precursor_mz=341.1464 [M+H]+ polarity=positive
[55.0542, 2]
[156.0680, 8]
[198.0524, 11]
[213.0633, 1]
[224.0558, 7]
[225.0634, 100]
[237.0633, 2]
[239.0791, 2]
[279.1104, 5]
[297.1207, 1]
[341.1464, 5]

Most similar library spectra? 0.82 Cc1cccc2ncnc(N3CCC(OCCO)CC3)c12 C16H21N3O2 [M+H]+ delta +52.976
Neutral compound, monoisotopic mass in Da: 340.1399
Identify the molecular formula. C17H19F3N2O2
Which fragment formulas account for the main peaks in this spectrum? 225.0634 C11H8F3N2+; 198.0524 C10H7F3N+; 156.0680 C10H8N2+
What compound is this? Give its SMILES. OCCOC1CCN(c2ccnc3cc(C(F)(F)F)ccc23)CC1
MS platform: Orbitrap ID-X
Collision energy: NCE 60%
